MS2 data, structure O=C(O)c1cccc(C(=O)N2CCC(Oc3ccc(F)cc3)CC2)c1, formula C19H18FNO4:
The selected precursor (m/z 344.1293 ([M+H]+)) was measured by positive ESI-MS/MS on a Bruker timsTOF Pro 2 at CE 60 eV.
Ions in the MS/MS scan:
moz = [65.0386, 93.0337, 103.0183, 121.0287, 149.0236, 178.0499, 190.0509, 232.0976]
i = [22, 108, 58, 999, 759, 29, 83, 32]
annotation = ["C5H5+", "C6H5O+", "C7H3O+", "C7H5O2+", "C8H5O3+", "C9H8NO3+", "", ""]
